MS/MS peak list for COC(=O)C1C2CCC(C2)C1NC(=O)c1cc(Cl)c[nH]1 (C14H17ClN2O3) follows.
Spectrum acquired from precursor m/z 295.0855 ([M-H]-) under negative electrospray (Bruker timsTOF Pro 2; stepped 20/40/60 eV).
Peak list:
# Ion m/z, norm. int.
99.997, 360
124.991, 94
143.002, 350
263.060, 274
295.086, 1000
CCS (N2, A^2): 168.6
